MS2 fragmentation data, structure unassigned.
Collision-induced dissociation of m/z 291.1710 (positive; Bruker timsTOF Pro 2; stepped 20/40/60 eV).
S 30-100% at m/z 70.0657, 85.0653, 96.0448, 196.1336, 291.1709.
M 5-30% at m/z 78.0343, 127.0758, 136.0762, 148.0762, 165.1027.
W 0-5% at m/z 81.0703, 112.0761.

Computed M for [M+H]+: 291.1710 - 1.0073 = 290.1637
For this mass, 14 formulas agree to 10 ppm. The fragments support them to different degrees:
C16H22N2O3 +2.3 ppm, 100%
C10H23N6O2P +5.9 ppm, 93%
C9H19FN8O2 +7.7 ppm, 93%
We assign C16H22N2O3, which fits the MS/MS peaks best (+2.3 ppm; RDBE = 7).
Breaking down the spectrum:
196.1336 C11H18NO2+, loss of C5H5NO
165.1027 C9H13N2O+, loss of C7H10O2
148.0762 C9H10NO+, loss of C7H13NO2
96.0448 C5H6NO+, loss of C11H17NO2
85.0653 C5H9O+, loss of C11H14N2O2
78.0343 C5H4N+, loss of C11H19NO3
70.0657 C4H8N+, loss of C12H15NO3; pyrrolinium (proline/pyrrolidine immonium)
The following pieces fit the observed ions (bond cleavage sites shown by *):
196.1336 *C1CCN(C(=O)CC2CCCCO2)C1
165.1027 *N1CCC(Oc2ccccn2)C1
148.0762 *CCC(C*)Oc1ccccn1
96.0448 *Oc1ccccn1
The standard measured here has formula C16H22N2O3 and structure O=C(CC1CCCCO1)N1CCC(Oc2ccccn2)C1.
